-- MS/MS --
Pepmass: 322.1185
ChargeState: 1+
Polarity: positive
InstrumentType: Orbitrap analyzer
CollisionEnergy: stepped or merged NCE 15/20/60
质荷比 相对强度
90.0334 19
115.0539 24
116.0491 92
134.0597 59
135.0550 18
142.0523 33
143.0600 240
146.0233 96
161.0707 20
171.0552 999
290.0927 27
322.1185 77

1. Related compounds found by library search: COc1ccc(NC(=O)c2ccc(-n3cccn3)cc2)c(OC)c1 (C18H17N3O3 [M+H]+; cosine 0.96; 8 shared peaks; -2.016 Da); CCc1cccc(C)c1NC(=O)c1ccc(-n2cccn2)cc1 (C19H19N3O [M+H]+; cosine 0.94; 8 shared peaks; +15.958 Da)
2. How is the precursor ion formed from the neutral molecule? [M+H]+
3. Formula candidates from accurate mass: C18H15N3O3 (-0.4 ppm), C10H17ClFN7O2 (-1.3 ppm), C11H15N9OS (-2.5 ppm), C13H15F4N3O2 (+3.7 ppm); 24 CHNOPSFCl formulas within 5 ppm
4. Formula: C18H15N3O3
5. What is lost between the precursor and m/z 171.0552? C8H9NO2
6. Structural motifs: ester, amide, methoxy, benzene ring, pyrazole
7. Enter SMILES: COC(=O)c1ccccc1NC(=O)c1ccc(-n2cccn2)cc1
